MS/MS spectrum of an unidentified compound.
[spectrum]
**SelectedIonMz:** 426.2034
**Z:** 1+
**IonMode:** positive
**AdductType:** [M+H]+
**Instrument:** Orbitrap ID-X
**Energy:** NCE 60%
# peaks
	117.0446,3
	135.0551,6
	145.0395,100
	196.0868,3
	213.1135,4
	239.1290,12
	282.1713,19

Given [M+H]+, one obtains M = 426.2034 - 1.0073 = 425.1961 Da.
5 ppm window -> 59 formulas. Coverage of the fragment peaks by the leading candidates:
C24H23N7O -0.7 ppm, 100%
C16H27N9O3S +0.9 ppm, 100%
C21H24FN7O2 -3.4 ppm, 100%
Fragment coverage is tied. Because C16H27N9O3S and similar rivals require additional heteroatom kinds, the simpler C24H23N7O is chosen (-0.7 ppm; RDBE 17).
MS2 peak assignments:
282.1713 C16H20N5+, loss of C8H4N2O
239.1290 C14H15N4+, loss of C10H9N3O
213.1135 C12H13N4+, loss of C12H11N3O
196.0868 C12H10N3+, loss of C12H14N4O
145.0395 C8H5N2O+, loss of C16H19N5
117.0446 C7H5N2+, loss of C17H19N5O
Structure: O=C(c1ccc2nc[nH]c2c1)N1CCN(c2nc(-c3ccccn3)nc3c2CCC3)CC1 (C24H23N7O).
